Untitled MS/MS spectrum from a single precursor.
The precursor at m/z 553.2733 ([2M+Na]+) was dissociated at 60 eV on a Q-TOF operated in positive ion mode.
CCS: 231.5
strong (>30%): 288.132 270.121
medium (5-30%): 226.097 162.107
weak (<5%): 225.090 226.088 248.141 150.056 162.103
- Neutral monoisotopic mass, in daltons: 265.1426
- Proposed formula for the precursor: C26H38N6NaO6+
- Fragmentation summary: 288.132 C13H19N3NaO3+; 270.121 C13H17N3NaO2+
- Formula: C13H19N3O3
- What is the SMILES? C1CN(C(=O)c2ccn(C)c2)C(COC)(C(N)=O)C1
- What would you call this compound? 2-(methoxymethyl)-1-(1-methyl-1H-pyrrole-3-carbonyl)pyrrolidine-2-carboxamide
